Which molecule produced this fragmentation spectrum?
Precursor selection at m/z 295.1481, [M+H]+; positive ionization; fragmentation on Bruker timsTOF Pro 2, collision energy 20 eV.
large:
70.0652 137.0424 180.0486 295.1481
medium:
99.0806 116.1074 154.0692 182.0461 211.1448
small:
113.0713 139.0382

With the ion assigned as [M+H]+, the free molecule has mass 295.1481 - 1.0073 = 294.1408.
Got 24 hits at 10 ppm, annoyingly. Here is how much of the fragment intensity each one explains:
C15H22N2O2S +2.1 ppm, 96%
C10H23ClN6S +5.0 ppm, 66%
C8H19FN8OS +7.4 ppm, 96%
Parsimony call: C15H22N2O2S (+2.1 ppm, RDBE 6) beats C8H19FN8OS, which covers the fragments equally but needs more heteroatom kinds.
Annotated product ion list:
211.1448 C11H19N2O2+, loss of C4H4S
180.0486 C9H10NOS+, loss of C6H13NO
154.0692 C8H12NS+, loss of C7H11NO2
137.0424 C8H9S+, loss of C7H14N2O2
116.1074 C6H14NO+, loss of C9H9NOS
99.0806 C6H11O+, loss of C9H12N2OS
70.0652 C4H8N+, loss of C11H15NO2S; pyrrolinium (proline/pyrrolidine immonium)
Fragment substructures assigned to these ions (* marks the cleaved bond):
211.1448 *C1CCCN1C(=O)NC(C)C1CCCO1
180.0486 *C(=O)N1CCCC1c1cccs1
154.0692 *N1CCCC1c1cccs1
137.0424 *CCCC(*)c1cccs1
Identified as N-[1-(oxolan-2-yl)ethyl]-2-(thiophen-2-yl)pyrrolidine-1-carboxamide (C15H22N2O2S); SMILES: CC(NC(=O)N1CCCC1c1cccs1)C1CCCO1
